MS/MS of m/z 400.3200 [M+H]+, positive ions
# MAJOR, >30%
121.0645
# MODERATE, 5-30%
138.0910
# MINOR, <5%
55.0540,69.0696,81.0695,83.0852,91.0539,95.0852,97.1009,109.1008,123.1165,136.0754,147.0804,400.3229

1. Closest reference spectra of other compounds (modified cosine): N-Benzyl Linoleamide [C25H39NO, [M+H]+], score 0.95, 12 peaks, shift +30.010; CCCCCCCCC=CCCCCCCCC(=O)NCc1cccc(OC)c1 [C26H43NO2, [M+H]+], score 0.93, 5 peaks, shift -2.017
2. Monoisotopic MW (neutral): 399.3137
3. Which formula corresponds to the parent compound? C26H41NO2
4. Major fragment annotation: 138.0910 C8H12NO+, 121.0645 C8H9O+
5. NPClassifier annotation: Fatty acids / Fatty amides
6. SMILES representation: CCCCCC=CCC=CCCCCCCCC(=O)NCc1cccc(OC)c1
7. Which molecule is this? (9Z,12Z)-N-(3-Methoxybenzyl)Octadeca-9,12-Dienamide
8. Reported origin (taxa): Lepidium meyenii
9. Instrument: Orbitrap ID-X
10. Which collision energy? NCE 30%
